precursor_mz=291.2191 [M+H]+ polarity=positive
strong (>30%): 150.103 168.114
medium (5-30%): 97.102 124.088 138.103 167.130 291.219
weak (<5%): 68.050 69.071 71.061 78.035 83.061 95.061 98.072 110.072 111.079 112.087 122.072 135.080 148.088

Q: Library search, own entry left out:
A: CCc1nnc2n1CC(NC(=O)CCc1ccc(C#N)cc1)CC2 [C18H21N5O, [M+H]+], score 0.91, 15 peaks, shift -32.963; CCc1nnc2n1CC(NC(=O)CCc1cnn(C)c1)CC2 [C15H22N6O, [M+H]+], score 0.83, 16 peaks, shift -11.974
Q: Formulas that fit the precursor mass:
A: C13H27FN4O2 (+0.1 ppm), C14H31N2O2P (-1.7 ppm), C16H26N4O (+4.0 ppm), C16H34S2 (+5.6 ppm); 8 CHNOPSFCl formulas within 10 ppm
Q: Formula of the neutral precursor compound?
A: C16H26N4O
Q: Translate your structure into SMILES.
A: CCc1nc2n(n1)CC(NC(=O)C1CCCCC1C)CC2
Q: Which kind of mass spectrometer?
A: Bruker timsTOF Pro 2
Q: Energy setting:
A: 40 eV
